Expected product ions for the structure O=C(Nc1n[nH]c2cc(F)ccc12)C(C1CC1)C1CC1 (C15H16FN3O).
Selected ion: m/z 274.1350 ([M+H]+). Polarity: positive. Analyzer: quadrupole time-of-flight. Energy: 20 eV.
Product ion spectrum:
MAJOR (> 30 %): 95.086 [C7H11+], 123.081 [C8H11O+], 152.063 [C7H7FN3+], 274.136 [C15H17FN3O+]. MODERATE (5–30 %): 81.070 [C6H9+]. MINOR (≤ 5 %): 93.071, 246.141 [C14H17FN3+].
